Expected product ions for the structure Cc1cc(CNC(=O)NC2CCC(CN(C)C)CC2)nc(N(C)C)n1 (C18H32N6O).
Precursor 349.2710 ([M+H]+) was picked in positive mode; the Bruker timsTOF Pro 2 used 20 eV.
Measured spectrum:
strong (>30%): 193.109 349.272 167.130
medium (5-30%): 183.150
weak (<5%): 157.171
